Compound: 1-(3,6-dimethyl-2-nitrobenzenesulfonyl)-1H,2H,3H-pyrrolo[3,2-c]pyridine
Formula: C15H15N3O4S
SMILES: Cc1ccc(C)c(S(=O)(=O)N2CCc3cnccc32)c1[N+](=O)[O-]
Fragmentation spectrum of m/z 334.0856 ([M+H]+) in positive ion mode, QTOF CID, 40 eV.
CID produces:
92.0508:3 "C6H6N+"
93.0582:43 "C6H7N+"
119.0611:100 "C7H7N2+"
120.0686:40 "C7H8N2+"
223.1239:12
239.1182:3
